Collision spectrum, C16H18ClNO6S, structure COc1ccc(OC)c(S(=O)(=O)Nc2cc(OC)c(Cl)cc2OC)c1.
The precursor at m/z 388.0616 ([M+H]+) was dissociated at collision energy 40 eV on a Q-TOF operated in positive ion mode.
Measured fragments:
dominant [30-100%] at m/z 172.017 [C7H7ClNO2+],187.041.
intermediate [5-30%] at m/z 138.068,123.068 [C7H9NO+],123.044 [C7H7O2+].
minor [0-5%] at m/z 108.045.
Ion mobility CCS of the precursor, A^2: 180.8
